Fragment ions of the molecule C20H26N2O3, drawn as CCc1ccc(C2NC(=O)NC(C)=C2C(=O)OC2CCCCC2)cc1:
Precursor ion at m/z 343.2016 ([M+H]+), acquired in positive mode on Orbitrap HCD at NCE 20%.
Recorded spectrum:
strong (>30%): 343.202 261.124 218.118
medium (5-30%): 300.196 244.097 201.091 200.107 160.075 155.045
weak (<5%): 243.113 134.096 61.039
